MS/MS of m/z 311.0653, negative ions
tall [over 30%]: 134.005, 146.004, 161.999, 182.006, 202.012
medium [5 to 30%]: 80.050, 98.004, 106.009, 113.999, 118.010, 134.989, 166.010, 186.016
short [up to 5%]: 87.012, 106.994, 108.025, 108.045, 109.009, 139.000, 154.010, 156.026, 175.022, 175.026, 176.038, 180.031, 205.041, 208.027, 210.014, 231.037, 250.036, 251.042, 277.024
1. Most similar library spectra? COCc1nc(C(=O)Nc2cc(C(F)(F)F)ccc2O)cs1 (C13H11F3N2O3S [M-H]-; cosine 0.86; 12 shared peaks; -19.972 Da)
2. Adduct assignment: [M-H]-
3. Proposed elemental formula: C14H11F3N2O3
4. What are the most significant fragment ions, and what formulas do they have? 202.012 C8H3F3NO2-; 182.006 C8H2F2NO2-; 161.999 C8HFNO2-
5. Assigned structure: c1(O)ccc(C(F)(F)F)cc1NC(=O)c1ccn(C)c(=O)c1
6. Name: N-[2-hydroxy-5-(trifluoromethyl)phenyl]-1-methyl-2-oxo-1,2-dihydropyridine-4-carboxamide
7. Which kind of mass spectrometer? Bruker timsTOF Pro 2
8. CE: 60 eV
9. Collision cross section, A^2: 166.0
